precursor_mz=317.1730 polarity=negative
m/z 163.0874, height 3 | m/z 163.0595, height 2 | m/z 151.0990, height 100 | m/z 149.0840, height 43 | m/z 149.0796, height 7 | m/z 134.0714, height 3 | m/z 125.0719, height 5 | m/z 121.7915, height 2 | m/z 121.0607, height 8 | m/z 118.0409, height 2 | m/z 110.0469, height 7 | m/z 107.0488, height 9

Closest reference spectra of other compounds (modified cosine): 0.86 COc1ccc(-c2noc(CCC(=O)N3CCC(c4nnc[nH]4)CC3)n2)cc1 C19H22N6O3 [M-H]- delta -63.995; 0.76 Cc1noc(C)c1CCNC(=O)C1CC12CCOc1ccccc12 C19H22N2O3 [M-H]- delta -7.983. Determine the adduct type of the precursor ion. [M-H]-. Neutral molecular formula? C15H22N6O2. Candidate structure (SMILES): Cc1nn(C)c(C)c1OCC(=O)N1CCCCC1c1nc[nH]n1. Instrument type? Bruker timsTOF Pro 2. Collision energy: 40 eV. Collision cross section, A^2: 194.2.
